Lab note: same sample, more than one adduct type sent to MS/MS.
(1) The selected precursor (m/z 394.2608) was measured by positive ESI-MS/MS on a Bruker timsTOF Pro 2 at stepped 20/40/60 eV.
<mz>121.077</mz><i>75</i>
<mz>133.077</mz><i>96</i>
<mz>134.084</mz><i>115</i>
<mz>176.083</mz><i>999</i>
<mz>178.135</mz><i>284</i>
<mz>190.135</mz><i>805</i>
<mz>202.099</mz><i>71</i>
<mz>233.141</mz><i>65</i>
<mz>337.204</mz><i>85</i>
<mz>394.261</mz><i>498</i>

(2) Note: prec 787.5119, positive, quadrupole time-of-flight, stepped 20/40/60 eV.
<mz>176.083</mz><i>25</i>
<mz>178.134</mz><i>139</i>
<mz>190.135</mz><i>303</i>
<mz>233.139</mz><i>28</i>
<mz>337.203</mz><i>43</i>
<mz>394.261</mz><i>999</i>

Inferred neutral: 393.2535 from 394.2608 as [M+H]+; 393.2523 from 787.5119 as [2M+H]+
1. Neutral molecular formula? C23H31N5O
2. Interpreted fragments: from the [2M+H]+ precursor, 394.261 C23H32N5O+; 337.203 C20H25N4O+; 190.135 C11H16N3+; 178.134 C10H16N3+
3. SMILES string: CN1CCN(c2ccc(CNC(=O)N3CCC(Cc4ccccc4)C3)cn2)CC1
4. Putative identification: 3-benzyl-N-{[6-(4-methylpiperazin-1-yl)pyridin-3-yl]methyl}pyrrolidine-1-carboxamide
